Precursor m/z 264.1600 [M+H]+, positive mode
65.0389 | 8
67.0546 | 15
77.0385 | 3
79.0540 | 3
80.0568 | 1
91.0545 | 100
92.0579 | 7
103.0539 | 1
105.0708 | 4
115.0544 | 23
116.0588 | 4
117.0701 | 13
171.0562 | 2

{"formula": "C15H21NO3", "fragments": "115.0544 C9H7+, 91.0545 C7H7+, 67.0546 C5H7+", "diagnostic_ions": "91.0545 = benzyl/tropylium, 77.0385 = phenyl", "name": "3-hydroxy-N-[(2S)-1-hydroxy-3-phenylpropan-2-yl]-3-methylcyclobutane-1-carboxamide", "smiles": "C(CO)(Cc1ccccc1)NC(=O)C1CC(C)(O)C1", "instrument": "Bruker timsTOF Pro 2", "collision_energy": "60 eV", "ccs": "161.1"}
